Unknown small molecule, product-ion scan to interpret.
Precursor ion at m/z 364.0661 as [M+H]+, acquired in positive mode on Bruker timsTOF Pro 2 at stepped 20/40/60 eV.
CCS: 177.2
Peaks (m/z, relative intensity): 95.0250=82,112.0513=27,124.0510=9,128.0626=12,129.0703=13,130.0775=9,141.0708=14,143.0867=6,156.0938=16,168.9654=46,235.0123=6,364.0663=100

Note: [M+H]+ assumed; M = 364.0661 - 1.0073 = 363.0588 Da.
Elemental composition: C16H18BrN3O2, +1.6 ppm, RDBE 9.
Working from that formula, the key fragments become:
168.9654 C7H6Br+, loss of C9H13N3O2
156.0938 C12H12+, loss of C4H7BrN3O2
141.0708 C11H9+, loss of C5H10BrN3O2
130.0775 C10H10+, loss of C6H9BrN3O2
129.0703 C10H9+, loss of C6H10BrN3O2
112.0513 C4H6N3O+, loss of C12H13BrO
95.0250 C4H3N2O+, loss of C12H16BrNO
Substructure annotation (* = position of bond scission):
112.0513 *NC(=O)c1cc[nH]n1
95.0250 *C(=O)c1cc[nH]n1
The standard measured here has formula C16H18BrN3O2 and structure O=C(NCC1(c2cccc(Br)c2)CCOCC1)c1cc[nH]n1.
